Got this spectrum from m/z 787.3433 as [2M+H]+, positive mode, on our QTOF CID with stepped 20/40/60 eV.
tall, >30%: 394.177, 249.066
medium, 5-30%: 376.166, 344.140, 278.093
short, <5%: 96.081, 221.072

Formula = C22H23N3O4
Fragments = 394.177 C22H24N3O4+; 376.166 C22H22N3O3+; 249.066 C15H9N2O2+
Groups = amide; alcohol; methoxy; benzene ring; piperidine
Smiles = c1cccc(-n2nc(C(=O)N3CCC(O)(COC)CC3)c3ccccc3c2=O)c1
Name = 4-[4-hydroxy-4-(methoxymethyl)piperidine-1-carbonyl]-2-phenyl-1,2-dihydrophthalazin-1-one
